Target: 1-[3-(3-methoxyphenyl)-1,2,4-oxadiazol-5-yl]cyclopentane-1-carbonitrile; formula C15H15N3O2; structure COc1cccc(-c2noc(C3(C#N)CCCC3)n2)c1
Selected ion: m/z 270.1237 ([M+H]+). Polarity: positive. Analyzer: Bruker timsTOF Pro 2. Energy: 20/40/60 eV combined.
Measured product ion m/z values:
270.124 58
242.129 26
228.078 29
225.102 2
215.119 17
214.098 2
185.059 6
175.051 16
174.067 8
149.071 13
122.060 3
107.049 8
94.066 100
92.026 7
77.039 9
67.055 11
Ion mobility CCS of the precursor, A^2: 165.4
